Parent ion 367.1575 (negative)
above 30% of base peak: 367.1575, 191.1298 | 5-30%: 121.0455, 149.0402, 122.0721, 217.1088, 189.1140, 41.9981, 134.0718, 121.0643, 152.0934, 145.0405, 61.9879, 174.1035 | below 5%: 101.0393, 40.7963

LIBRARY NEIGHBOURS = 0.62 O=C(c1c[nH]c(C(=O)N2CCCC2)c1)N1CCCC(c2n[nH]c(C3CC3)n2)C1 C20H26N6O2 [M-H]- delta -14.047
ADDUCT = [M-H]-
NEUTRAL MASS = 368.1649
FORMULA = C20H21FN4O2
PRECURSOR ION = C20H20FN4O2-
SMILES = Cc1c(C(=O)N2CCCC(c3n[nH]c(C4CC4)n3)C2)oc2ccc(F)cc12
INSTRUMENT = Orbitrap ID-X
COLLISION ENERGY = stepped or merged NCE 20/45/60
